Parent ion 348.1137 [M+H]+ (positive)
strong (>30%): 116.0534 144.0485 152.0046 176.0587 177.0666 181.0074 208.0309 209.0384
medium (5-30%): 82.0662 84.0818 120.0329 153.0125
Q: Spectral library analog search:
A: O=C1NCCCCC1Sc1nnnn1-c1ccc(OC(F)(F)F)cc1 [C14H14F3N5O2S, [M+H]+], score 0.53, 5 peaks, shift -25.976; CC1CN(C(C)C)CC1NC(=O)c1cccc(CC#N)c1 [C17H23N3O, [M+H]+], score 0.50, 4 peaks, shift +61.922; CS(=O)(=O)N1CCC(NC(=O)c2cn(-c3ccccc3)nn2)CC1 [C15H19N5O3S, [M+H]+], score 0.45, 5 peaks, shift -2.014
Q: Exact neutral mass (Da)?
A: 347.1052
Q: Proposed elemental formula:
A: C15H17N5O3S
Q: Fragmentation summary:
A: 152.0046 C4H2N5S+, 144.0485 C6H10NOS+, 116.0534 C5H10NS+, 84.0818 C5H10N+, 82.0662 C5H8N+
Q: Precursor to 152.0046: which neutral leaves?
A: C11H16O3
Q: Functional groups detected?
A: lactam; thioether; benzene ring
Q: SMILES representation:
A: O=C1NCCCCC1Sc1nnnn1-c1ccc2c(c1)OCCO2
Q: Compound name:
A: 3-{[1-(2,3-dihydro-1,4-benzodioxin-6-yl)-1H-1,2,3,4-tetrazol-5-yl]sulfanyl}azepan-2-one
Q: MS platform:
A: Bruker timsTOF Pro 2
Q: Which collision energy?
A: 40 eV
